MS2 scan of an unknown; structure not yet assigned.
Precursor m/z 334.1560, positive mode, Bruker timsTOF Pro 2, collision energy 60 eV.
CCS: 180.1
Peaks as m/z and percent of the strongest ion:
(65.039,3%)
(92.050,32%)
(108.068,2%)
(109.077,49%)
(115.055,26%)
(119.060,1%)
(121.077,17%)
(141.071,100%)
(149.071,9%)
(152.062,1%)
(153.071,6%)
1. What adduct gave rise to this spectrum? [M+H]+
2. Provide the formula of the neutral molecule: C20H19N3O2
3. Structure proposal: Cc1ccnc(NC(=O)CNC(=O)Cc2cccc3ccccc23)c1
4. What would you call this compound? N-{[(4-methylpyridin-2-yl)carbamoyl]methyl}-2-(naphthalen-1-yl)acetamide
